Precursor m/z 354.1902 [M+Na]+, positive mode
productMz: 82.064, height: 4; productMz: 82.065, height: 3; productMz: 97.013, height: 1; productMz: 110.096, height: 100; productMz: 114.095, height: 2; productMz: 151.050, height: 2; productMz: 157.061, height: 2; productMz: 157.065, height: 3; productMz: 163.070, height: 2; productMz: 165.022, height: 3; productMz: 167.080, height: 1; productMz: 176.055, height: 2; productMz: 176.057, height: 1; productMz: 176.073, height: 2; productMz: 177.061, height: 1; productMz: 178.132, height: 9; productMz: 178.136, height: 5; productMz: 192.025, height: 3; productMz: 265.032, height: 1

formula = C17H25N5O2
smiles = c1cnn(CC2CCCCN2Cc2noc(C3CCOCC3)n2)c1
name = 1-{[5-(oxan-4-yl)-1,2,4-oxadiazol-3-yl]methyl}-2-[(1H-pyrazol-1-yl)methyl]piperidine
instrument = Bruker timsTOF Pro 2
collision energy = 40 eV
ccs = 175.6
